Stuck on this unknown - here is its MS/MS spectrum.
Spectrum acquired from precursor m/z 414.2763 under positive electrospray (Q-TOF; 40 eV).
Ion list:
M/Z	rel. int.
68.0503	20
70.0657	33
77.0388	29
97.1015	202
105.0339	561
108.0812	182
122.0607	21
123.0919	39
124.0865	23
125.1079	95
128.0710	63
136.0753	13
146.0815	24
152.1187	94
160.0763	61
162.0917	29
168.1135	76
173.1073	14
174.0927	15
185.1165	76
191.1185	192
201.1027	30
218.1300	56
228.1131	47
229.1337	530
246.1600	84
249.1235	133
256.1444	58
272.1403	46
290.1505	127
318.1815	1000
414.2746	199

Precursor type [M+H]+; M(neutral) = 414.2763 - 1.0073 = 413.2690 Da.
Candidates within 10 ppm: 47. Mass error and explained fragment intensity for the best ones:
C24H35N3O3 +2.9 ppm, 99%
C18H36N7O2P +5.4 ppm, 97%
C17H32FN9O2 +6.6 ppm, 84%
Highest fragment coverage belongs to C24H35N3O3, which deviates by +2.9 ppm and has RDBE 9.
Assign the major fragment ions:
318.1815 C17H24N3O3+, loss of C7H12
290.1505 C15H20N3O3+, loss of C9H16
249.1235 C13H17N2O3+, loss of C11H19N
229.1337 C14H17N2O+, loss of C10H19NO2
191.1185 C11H15N2O+, loss of C13H21NO2
125.1079 C7H13N2+, loss of C17H23NO3
108.0812 C7H10N+, loss of C17H26N2O3
105.0339 C7H5O+, loss of C17H31N3O2; benzoyl
97.1015 C7H13+, loss of C17H23N3O3
Solution: N-({4-benzoyl-1,4-diazabicyclo[3.2.1]octan-2-yl}methyl)-2-[(3-methylcyclohexyl)oxy]propanamide (C24H35N3O3), SMILES CC1CCCC(OC(C)C(=O)NCC2CN(C(=O)c3ccccc3)C3CCN2C3)C1.
